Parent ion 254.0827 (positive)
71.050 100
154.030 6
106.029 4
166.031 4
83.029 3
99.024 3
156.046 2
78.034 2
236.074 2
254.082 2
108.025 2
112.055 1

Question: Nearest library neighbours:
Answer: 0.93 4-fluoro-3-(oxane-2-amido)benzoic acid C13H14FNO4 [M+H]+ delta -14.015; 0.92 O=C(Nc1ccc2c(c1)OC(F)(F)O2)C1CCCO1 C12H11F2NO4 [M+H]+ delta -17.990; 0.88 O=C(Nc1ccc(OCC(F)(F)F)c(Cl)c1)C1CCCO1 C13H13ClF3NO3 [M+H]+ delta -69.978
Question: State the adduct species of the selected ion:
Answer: [M+H]+
Question: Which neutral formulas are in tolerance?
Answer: C12H12FNO4 (+1.5 ppm), C9H13F2NO5 (-3.0 ppm), C6H13FN5O3P (+5.6 ppm), C10H17F2NS2 (-6.4 ppm), C12H15NO3S (-7.3 ppm); 19 CHNOPSFCl formulas within 10 ppm
Question: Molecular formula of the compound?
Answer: C12H12FNO4
Question: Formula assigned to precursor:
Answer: C12H13FNO4+
Question: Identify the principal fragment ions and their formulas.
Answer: 166.031 C8H5FNO2+, 154.030 C7H5FNO2+, 106.029 C6H4NO+, 71.050 C4H7O+
Question: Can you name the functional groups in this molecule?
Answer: carboxylic acid, amide, benzene ring, aryl fluoride
Question: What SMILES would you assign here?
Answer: O=C(O)c1ccc(F)c(NC(=O)C2CCCO2)c1
Question: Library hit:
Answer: 4-fluoro-3-[(2S)-oxolane-2-amido]benzoic acid
Question: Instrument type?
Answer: Bruker timsTOF Pro 2
Question: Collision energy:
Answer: stepped 20/40/60 eV
Question: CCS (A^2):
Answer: 156.4
